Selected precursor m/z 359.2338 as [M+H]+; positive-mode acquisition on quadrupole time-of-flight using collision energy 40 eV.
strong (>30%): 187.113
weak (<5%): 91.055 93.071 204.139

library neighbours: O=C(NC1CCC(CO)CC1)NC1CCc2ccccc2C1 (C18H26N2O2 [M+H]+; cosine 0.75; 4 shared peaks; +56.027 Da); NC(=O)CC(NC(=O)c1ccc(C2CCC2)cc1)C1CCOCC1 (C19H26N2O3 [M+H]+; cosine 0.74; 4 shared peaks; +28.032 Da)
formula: C21H30N2O3
fragments: 204.139 C13H18NO+, 187.113 C13H15O+
smiles: NC(=O)CC(NC(=O)c1ccc(C2CCCCC2)cc1)C1CCOCC1
name: 3-[(4-cyclohexylphenyl)formamido]-3-(oxan-4-yl)propanamide
